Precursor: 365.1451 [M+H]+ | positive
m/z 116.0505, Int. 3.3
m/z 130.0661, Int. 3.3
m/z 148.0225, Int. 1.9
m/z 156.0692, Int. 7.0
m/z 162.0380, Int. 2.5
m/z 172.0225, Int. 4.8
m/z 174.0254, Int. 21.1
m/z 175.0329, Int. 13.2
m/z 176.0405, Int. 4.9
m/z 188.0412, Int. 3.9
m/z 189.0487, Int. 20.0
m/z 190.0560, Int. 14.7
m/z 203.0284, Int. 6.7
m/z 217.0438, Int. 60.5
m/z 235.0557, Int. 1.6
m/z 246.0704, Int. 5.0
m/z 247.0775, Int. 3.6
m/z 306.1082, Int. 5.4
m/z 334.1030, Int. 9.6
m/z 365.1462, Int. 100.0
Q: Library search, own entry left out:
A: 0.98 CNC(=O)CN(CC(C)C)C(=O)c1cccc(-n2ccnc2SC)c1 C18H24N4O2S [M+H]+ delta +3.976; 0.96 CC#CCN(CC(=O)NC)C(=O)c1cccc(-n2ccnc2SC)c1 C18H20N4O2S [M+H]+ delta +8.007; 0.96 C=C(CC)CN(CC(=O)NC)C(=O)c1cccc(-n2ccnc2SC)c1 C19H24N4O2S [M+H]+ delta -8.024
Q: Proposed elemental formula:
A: C17H21FN4O2S
Q: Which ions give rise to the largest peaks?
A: 334.1030 C16H17FN3O2S+, 190.0560 C10H10N2S+, 175.0329 C9H7N2S+
Q: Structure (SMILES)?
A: CNC(=O)CN(CCCF)C(=O)c1cccc(-n2ccnc2SC)c1
Q: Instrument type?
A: Bruker timsTOF Pro 2
Q: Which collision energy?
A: 20/40/60 eV combined
Q: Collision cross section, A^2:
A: 187.0
